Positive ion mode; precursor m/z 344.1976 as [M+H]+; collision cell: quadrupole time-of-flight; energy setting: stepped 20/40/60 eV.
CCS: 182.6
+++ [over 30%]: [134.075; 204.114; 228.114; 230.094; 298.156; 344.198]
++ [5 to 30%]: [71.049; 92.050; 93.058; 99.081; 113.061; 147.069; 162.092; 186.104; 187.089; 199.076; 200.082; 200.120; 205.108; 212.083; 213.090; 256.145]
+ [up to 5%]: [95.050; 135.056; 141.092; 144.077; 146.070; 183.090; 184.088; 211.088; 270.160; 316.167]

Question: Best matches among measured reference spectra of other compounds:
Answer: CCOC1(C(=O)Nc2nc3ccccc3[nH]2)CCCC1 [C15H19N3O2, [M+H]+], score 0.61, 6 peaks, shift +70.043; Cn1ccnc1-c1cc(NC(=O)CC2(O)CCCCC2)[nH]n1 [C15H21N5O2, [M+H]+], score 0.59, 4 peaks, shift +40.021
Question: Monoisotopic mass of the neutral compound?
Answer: 343.1896
Question: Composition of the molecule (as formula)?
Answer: C19H25N3O3
Question: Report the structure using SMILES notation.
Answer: CCOC1CC(Cc2nc(-c3cccc(NC(=O)C(C)C)c3)no2)C1
